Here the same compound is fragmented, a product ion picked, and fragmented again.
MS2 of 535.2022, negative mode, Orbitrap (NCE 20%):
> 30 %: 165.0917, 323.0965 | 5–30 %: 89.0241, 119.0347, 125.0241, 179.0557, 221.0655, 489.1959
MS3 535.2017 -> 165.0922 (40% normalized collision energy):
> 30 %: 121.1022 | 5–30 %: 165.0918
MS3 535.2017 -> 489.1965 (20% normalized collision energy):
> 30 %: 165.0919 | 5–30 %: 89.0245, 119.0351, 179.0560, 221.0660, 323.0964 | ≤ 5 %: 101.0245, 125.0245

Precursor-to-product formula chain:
C23H35O14- -(C13H22O12)-> C10H13O2-
C23H35O14- -(CH2O2)-> C22H33O12-
Question: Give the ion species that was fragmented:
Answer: [M+HCOO]-
Question: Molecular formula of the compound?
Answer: C22H34O12
Question: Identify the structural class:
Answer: Carbohydrates and carbohydrate conjugates
Question: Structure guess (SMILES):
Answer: CC1=C(C(=O)OC2OC(COC3OC(CO)C(O)C(O)C3O)C(O)C(O)C2O)C(C)(C)CC=C1
Question: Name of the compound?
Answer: jasminoside R
